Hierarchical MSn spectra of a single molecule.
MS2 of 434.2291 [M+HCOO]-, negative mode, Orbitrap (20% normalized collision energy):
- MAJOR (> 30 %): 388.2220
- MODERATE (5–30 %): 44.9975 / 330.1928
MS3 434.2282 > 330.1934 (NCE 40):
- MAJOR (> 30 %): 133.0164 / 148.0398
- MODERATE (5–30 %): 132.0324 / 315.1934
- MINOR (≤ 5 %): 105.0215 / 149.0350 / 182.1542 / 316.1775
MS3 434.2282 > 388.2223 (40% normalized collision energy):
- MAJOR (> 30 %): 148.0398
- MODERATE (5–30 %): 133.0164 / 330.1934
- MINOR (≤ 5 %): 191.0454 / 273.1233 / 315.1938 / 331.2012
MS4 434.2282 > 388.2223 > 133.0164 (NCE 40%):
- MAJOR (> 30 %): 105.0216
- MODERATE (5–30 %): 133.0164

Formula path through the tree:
C22H32N3O6- -(CH2O2)-> C21H30N3O4-
{"formula": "C21H31N3O4", "smiles": "COc1cc(C=NNC(=O)C2CCC(C(C)(C)C)CC2)ccc1OCC(N)=O"}
